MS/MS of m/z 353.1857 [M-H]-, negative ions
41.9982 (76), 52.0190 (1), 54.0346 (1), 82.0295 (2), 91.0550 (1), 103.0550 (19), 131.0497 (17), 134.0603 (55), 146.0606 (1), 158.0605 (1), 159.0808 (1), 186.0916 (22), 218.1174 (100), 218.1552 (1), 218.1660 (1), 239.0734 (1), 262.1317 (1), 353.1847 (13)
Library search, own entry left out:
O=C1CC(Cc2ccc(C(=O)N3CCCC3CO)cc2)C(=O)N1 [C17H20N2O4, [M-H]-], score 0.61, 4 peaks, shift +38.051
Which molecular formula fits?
C21H26N2O3
Assigned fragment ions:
218.1174 C13H16NO2-, 186.0916 C12H12NO-, 134.0603 C8H8NO-, 103.0550 C8H7-, 41.9982 CNO-
Annotated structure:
COCCCNC(=O)C(Cc1ccccc1)NC(=O)c1ccc(C)cc1
Instrument:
Orbitrap ID-X, MSn scans merged into one pseudo-MS2
Collision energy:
merged NCE 20/30/40/60
